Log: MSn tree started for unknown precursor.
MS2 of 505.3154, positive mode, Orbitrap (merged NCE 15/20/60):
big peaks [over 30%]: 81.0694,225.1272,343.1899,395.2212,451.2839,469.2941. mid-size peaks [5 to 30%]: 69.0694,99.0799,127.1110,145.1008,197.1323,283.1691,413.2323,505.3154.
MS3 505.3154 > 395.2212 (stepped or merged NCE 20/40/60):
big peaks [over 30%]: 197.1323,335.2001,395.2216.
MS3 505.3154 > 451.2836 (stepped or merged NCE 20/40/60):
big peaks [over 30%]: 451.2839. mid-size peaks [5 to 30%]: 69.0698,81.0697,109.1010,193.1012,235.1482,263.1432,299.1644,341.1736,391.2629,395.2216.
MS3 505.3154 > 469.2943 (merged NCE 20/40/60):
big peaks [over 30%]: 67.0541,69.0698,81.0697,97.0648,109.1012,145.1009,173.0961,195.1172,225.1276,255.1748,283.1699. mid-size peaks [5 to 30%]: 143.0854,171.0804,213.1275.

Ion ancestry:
C29H45O7+ -(C4H14O3)-> C25H31O4+
C29H45O7+ -(H6O3)-> C29H39O4+
C29H45O7+ -(H4O2)-> C29H41O5+
Which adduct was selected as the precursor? [M+H-H2O]+
Best-fit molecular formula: C29H46O8
Which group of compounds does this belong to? Lipids and lipid-like molecules / Steroids and steroid derivatives
Proper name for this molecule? 3-O-Acetyl-20-hydroxyecdysone
Any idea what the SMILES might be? CC(=O)OC1CC2C(=O)C=C3C(CCC4(C)C(C(C)(O)C(O)CCC(C)(C)O)CCC34O)C2(C)CC1O
